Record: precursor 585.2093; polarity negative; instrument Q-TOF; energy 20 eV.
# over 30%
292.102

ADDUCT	[2M-H]-
NEUTRAL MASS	293.1086
FORMULA	C15H19NO3S
FRAGMENTS	292.102 C15H18NO3S-
